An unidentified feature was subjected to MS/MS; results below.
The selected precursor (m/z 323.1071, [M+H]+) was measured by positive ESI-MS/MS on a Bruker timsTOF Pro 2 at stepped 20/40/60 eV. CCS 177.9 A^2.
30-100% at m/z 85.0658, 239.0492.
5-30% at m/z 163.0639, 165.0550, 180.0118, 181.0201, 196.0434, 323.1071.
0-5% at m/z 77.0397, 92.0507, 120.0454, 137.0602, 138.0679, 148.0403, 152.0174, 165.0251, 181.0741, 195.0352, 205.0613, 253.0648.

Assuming [M+H]+, what neutral mass results? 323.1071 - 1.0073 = 322.0998 Da.
For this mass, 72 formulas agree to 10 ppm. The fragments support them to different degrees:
C15H16ClFN4O +0.5 ppm, 51%
C7H20ClFN6O3S +2.5 ppm, 67%
C13H12F2N6O2 +2.6 ppm, 58%
C15H18N2O4S +3.4 ppm, 67%
Rather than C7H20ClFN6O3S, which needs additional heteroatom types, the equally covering C15H18N2O4S is selected (+3.4 ppm, RDBE 8).
Proposed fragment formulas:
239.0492 C10H11N2O3S+, loss of C5H8O
205.0613 C10H9N2O3+, loss of C5H10OS
85.0658 C5H9O+, loss of C10H10N2O3S
Formula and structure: C15H18N2O4S; COc1ccc(-c2nnc(SC3CC(OC)C3)o2)cc1OC
